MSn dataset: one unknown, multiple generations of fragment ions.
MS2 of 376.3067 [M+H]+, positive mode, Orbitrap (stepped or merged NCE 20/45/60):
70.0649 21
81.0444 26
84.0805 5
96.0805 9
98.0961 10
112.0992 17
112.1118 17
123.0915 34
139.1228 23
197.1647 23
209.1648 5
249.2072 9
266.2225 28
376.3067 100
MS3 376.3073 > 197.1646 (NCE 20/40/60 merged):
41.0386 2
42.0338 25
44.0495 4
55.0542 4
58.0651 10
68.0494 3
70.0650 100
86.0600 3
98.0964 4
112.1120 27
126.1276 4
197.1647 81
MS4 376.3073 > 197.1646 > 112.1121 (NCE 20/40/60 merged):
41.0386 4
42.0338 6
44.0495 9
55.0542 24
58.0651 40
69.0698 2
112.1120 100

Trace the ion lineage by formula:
C21H38N5O+ -(C10H17N3)-> C11H21N2O+ -(C4H7NO)-> C7H14N+
Q: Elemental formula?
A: C21H37N5O
Q: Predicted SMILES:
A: c1(CN2CCCN(C(C)C(=O)N3CCCCCC3)CC2)nccn1C(C)C
